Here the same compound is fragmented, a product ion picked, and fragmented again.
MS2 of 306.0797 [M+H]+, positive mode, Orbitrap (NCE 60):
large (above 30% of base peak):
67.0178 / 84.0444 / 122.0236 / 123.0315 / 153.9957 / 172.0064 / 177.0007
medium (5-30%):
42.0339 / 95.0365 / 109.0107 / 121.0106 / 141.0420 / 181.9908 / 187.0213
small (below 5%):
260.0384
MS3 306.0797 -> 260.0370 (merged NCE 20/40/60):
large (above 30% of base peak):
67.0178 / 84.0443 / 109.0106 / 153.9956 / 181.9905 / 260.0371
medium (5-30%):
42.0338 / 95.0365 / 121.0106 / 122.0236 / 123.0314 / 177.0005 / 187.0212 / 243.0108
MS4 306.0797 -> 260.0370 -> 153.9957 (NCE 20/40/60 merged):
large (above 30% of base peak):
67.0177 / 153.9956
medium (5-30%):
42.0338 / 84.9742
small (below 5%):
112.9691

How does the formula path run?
C15H16NO4S+ -(C2H6O)-> C13H10NO3S+ -(C7H6O)-> C6H4NO2S+
Best-fit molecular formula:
C15H15NO4S
Identify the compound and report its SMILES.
CCOC(=O)c1c(C)[nH]c(=O)c(Sc2ccccc2)c1O
